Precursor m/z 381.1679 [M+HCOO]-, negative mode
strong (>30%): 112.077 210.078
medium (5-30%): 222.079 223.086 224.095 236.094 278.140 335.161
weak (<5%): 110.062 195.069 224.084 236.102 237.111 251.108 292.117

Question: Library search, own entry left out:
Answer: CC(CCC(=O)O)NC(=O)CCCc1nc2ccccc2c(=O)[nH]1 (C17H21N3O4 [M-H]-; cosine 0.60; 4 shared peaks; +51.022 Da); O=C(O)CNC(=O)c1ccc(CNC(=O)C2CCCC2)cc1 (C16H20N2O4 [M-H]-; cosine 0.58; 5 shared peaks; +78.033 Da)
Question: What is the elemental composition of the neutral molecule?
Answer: C18H20N6O
Question: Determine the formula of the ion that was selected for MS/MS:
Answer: C19H21N6O3-
Question: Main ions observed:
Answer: 335.161 C18H19N6O-, 278.140 C16H16N5-, 222.079 C12H8N5-, 210.078 C11H8N5-, 112.077 C6H10NO-
Question: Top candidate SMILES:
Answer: c1ccc(-c2cc(N3CCC(C)(C(=O)NC)C3)n3ncnc3n2)cc1
Question: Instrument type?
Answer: Bruker timsTOF Pro 2
Question: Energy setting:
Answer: 40 eV
Question: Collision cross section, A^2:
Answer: 191.4
